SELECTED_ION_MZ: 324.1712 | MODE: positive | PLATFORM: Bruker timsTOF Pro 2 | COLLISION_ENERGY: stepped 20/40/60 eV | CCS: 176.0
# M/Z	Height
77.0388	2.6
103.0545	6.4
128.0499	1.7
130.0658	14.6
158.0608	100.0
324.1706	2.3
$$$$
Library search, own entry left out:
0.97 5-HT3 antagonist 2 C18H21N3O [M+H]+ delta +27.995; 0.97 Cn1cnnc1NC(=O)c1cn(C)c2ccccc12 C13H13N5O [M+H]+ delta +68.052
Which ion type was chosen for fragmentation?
[M+H]+
Mass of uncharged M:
323.1634
Formulas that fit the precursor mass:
C19H21N3O2 (+1.7 ppm), C17H26NO3P (-3.4 ppm), C16H25ClF3N (+3.6 ppm), C12H26FN5S2 (+7.9 ppm); 27 CHNOPSFCl formulas within 10 ppm
Assigned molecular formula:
C19H21N3O2
Key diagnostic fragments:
130.0658 = indolylmethyl (quinolinium), 77.0388 = phenyl
Top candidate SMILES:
COCCN(Cc1ccccn1)C(=O)c1cn(C)c2ccccc12
What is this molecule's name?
N-(2-methoxyethyl)-1-methyl-N-[(pyridin-2-yl)methyl]-1H-indole-3-carboxamide
